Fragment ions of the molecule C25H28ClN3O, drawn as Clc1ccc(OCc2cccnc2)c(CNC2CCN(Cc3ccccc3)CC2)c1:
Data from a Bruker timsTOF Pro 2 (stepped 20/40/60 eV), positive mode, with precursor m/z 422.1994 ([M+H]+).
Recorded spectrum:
91.055	1.00 (C7H7+)
174.128	0.72 (C12H16N+)
189.138	0.03 (C12H17N2+)
196.076	0.03 (C13H10NO+)
197.083	0.03
232.052	0.08 (C13H11ClNO+)
422.200	0.68 (C25H29ClN3O+)
Collision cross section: 197.1
